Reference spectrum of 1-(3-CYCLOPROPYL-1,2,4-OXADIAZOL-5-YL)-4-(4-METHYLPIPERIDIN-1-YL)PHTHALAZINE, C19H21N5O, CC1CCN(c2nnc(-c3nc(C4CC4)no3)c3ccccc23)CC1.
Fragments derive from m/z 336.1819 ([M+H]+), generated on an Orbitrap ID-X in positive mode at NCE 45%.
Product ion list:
mz,intensity,formula
42.034,7,C2H4N+
56.049,32,C3H6N+
69.070,13,C5H9+
70.065,6,C4H8N+
96.081,5,C6H10N+
98.096,100,C6H12N+
198.128,5,
226.124,59,
254.130,16,
269.140,5,
336.183,26,C19H22N5O+
